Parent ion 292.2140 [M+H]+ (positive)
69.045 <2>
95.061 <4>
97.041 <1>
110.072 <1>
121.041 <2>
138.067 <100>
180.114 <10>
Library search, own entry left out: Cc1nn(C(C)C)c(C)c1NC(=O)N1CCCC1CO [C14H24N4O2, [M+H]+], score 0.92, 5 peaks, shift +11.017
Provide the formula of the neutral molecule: C15H25N5O
Deduce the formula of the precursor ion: C15H26N5O+
Proposed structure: Cc1nn(C(C)C)c(C)c1NC(=O)N(CCC#N)C(C)C
Instrument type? Bruker timsTOF Pro 2
Collision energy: 40 eV
CCS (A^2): 173.9
